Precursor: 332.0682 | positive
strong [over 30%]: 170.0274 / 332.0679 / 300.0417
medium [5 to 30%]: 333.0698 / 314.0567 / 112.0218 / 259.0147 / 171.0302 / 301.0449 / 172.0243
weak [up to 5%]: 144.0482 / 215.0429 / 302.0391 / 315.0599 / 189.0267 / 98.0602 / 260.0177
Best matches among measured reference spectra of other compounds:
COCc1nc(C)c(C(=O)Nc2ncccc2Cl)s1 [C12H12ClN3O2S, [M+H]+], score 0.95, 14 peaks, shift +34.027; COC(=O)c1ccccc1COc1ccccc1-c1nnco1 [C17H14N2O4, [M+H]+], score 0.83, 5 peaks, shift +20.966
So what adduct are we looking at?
[M+H]+
Which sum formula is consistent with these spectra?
C13H12F3N3O2S
Give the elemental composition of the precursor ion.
C13H13F3N3O2S+
Assign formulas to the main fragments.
314.0567 C13H11F3N3OS+, 300.0417 C12H9F3N3OS+, 170.0274 C7H8NO2S+, 144.0482 C6H10NOS+, 112.0218 C5H6NS+
Canonical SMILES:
COCc1nc(C)c(C(=O)Nc2cc(C(F)(F)F)ccn2)s1
Instrument:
Bruker timsTOF Pro 2
Which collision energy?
20 eV
Collision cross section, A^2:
172.8
